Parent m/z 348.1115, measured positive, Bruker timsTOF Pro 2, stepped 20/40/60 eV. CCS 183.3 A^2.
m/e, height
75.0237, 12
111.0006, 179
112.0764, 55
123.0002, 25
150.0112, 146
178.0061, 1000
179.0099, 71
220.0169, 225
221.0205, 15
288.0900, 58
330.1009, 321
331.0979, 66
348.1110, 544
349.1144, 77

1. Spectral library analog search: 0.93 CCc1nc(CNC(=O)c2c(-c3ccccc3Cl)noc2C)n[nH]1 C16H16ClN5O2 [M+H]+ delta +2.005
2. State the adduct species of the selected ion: [M+H]+
3. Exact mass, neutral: 347.1037
4. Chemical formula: C17H18ClN3O3
5. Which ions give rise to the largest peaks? 330.1009 C17H17ClN3O2+, 220.0169 C11H7ClNO2+, 178.0061 C9H5ClNO+
6. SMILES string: Cc1onc(-c2cccc(Cl)c2)c1C(=O)NCC1CCCC(=O)N1
7. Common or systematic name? 3-(3-chlorophenyl)-5-methyl-N-{[(2R)-6-oxopiperidin-2-yl]methyl}-1,2-oxazole-4-carboxamide
